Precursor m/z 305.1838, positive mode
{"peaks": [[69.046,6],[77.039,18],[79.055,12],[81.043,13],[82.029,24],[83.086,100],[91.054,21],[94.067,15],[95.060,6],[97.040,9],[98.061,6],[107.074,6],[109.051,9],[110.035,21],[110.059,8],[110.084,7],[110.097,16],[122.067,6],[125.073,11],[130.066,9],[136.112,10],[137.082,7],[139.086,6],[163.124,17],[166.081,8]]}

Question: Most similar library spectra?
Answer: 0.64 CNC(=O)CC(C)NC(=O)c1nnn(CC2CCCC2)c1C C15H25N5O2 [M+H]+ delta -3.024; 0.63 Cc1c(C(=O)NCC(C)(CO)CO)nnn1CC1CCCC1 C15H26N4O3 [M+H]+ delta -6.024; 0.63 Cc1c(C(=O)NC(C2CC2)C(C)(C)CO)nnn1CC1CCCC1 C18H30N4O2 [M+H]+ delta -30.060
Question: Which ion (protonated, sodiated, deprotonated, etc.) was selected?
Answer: [M+H]+
Question: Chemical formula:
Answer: C13H20N8O
Question: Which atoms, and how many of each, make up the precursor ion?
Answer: C13H21N8O+
Question: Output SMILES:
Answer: Cc1c(C(=O)NCCn2ncnn2)nnn1CC1CCCC1
Question: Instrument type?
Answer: Bruker timsTOF Pro 2
Question: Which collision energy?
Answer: 60 eV
Question: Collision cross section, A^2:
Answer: 174.0
